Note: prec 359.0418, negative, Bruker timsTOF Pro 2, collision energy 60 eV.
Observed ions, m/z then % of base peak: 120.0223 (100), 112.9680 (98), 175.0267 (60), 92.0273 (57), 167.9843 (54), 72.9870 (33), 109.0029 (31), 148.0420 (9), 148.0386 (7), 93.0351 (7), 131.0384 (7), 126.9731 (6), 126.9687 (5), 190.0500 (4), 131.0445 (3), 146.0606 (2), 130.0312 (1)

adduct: [M-H]-
neutral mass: 360.0504
precursor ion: C13H10F3N4O3S-
fragments: 167.9843 C3HF3N3S-; 93.0351 C6H5O-
formula: C13H11F3N4O3S
rdbe: 9
groups: amide, methoxy, benzene ring, trifluoromethyl
smiles: COc1ccc(C(=O)NCC(=O)Nc2nnc(C(F)(F)F)s2)cc1
